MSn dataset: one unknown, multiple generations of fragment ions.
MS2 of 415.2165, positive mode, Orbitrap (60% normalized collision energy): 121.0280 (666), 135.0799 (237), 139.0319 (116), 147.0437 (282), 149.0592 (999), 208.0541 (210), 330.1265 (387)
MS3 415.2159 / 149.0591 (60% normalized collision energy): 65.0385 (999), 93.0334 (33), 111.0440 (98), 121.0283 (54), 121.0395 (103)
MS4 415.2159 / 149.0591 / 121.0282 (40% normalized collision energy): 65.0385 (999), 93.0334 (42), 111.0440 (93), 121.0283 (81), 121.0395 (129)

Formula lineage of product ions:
C22H31N4O2S+, minus C13H22N4S gives C9H9O2+, minus C2H4 gives C7H5O2+
adduct: [M+H]+
formula: C22H30N4O2S
smiles: c1cc(C(=O)N2CCN(c3nc(CN4CCCCC4)cs3)CC2)ccc1OCC
name: 1-(4-ETHOXYBENZOYL)-4-{4-[(PIPERIDIN-1-YL)METHYL]-1,3-THIAZOL-2-YL}PIPERAZINE
